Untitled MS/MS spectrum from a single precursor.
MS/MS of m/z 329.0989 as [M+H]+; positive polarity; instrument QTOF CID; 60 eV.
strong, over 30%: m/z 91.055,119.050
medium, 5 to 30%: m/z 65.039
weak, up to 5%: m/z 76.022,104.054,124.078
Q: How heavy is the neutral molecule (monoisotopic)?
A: 328.0915
Q: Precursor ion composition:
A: C14H21N2O3S2+
Q: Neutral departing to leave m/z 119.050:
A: C6H14N2O2S2
Q: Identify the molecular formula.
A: C14H20N2O3S2
Q: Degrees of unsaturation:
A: 6
Q: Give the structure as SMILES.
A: Cc1cccc(C(=O)NCCS(=O)(=O)N2CCSCC2)c1
